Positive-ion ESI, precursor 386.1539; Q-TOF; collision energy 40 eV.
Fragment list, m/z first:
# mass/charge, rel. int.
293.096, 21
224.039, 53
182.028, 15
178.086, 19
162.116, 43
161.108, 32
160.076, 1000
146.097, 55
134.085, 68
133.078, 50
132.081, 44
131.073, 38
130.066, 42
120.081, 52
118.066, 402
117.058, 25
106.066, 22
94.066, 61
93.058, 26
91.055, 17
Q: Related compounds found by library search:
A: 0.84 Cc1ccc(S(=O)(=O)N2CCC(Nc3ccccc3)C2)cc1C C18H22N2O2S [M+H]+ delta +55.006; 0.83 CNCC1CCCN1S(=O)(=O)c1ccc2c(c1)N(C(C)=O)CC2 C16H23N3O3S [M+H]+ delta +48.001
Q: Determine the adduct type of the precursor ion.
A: [M+H]+
Q: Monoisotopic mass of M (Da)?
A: 385.1460
Q: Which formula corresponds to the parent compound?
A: C20H23N3O3S
Q: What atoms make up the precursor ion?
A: C20H24N3O3S+
Q: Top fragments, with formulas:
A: 160.076 C10H10NO+; 146.097 C10H12N+; 134.085 C8H10N2+; 118.066 C8H8N+; 94.066 C6H8N+
Q: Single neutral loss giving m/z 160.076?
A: C10H14N2O2S
Q: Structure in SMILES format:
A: CC(=O)N1CCc2ccc(S(=O)(=O)N3CCC(Nc4ccccc4)C3)cc21
